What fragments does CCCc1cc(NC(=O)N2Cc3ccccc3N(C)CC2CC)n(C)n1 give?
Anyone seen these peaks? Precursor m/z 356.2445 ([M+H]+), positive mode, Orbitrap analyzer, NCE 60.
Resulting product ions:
166.0980 <100>
124.0507 <76>
134.0967 <24>
70.0651 <18>
122.0966 <15>
159.1047 <10>
174.1284 <10>
137.0587 <5>
